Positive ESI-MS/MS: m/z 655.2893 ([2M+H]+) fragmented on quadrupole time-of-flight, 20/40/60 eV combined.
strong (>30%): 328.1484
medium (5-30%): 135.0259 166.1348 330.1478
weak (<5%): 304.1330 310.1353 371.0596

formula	C18H21N3OS
precursor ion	C36H43N6O2S2+
groups	amide, thioether, benzene ring, piperidine, pyrazole
smiles	Cc1cc(C2CCCN(C(=O)C3CSc4ccccc43)C2)n[nH]1
